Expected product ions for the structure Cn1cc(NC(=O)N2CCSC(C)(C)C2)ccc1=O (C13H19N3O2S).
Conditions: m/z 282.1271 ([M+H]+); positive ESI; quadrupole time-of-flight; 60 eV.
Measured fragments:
<76.019, 2> <78.035, 10> <80.037, 10> <80.050, 11> <81.058, 3> <90.035, 2>
<91.030, 7> <95.061, 5> <105.045, 18> <106.030, 3> <108.033, 37> <119.025, 15>
<123.056, 5> <133.040, 13> <136.028, 29> <151.051, 100>
